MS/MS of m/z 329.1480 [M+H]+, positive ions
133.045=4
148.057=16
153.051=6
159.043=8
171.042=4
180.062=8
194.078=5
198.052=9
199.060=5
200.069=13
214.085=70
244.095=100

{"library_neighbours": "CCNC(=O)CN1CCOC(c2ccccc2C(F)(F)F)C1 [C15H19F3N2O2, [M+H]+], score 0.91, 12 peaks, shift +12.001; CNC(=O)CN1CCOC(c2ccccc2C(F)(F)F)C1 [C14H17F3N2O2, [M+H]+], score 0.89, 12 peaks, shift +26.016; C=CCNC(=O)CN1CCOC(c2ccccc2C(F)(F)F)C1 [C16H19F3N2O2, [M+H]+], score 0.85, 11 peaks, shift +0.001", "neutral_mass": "328.1399", "formula": "C16H19F3N2O2", "smiles": "O=C(CN1CCOC(c2ccccc2C(F)(F)F)C1)NC1CC1", "instrument": "Bruker timsTOF Pro 2", "collision_energy": "40 eV", "ccs": "174.2"}
